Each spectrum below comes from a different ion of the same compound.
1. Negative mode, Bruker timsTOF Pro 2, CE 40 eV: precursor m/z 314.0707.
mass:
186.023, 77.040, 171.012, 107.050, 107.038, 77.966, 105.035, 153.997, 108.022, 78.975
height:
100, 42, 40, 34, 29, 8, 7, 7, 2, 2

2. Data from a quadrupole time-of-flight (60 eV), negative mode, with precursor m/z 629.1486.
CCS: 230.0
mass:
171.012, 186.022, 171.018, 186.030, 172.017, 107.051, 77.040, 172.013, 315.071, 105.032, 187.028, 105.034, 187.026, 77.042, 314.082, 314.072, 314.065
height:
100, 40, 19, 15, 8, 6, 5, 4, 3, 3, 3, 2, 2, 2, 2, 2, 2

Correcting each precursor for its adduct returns 315.0780 from 314.0707 as [M-H]-; 315.0779 from 629.1486 as [2M-H]-.
Q: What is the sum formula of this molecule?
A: C13H17NO6S
Q: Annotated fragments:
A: from the [2M-H]- precursor, 186.022 C7H8NO3S-, 171.012 C7H7O3S-, 107.051 C7H7O-, 77.040 C6H5-
Q: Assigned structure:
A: COc1ccccc1S(=O)(=O)NC1(C(=O)O)CCOCC1
